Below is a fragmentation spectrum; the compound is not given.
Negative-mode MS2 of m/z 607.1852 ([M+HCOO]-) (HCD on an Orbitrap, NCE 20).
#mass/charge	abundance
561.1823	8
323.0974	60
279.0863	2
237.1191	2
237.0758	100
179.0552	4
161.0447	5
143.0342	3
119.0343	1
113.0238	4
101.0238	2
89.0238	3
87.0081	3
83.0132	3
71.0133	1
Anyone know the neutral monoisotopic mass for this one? 562.1898
Neutral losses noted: CH2O2 (formic acid from the adduct) to 561.1823
Notable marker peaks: 113.0238 = hexuronic-acid or hexose ring fragment
What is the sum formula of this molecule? C24H34O15
Anyone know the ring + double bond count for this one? 8
Anyone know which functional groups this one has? ester; alcohol; methoxy; glycoside; benzene ring
Enter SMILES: COc1cc(C=CC(=O)OC2C(O)C(CO)OC2(CO)OC2OC(CO)C(O)C(O)C2O)cc(OC)c1OC
Which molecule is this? Glomeratose A
